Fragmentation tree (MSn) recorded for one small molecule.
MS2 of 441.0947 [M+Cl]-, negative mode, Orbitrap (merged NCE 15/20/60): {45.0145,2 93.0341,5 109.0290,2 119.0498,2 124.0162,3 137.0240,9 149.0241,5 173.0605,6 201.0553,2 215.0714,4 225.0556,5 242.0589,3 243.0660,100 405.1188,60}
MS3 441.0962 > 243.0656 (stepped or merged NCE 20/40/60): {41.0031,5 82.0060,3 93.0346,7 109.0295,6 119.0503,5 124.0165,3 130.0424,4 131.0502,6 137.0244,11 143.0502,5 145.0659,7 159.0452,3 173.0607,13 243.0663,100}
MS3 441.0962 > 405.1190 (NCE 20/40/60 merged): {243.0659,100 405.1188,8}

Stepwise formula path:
C20H22ClO9- -(C6H11ClO5)-> C14H11O4-
C20H22ClO9- -(ClH)-> C20H21O9-
- Which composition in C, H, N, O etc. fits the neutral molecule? C20H22O9
- Class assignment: Stilbene glycosides
- SMILES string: OCC1OC(Oc2c(O)cc(O)cc2C=Cc2ccc(O)cc2)C(O)C(O)C1O
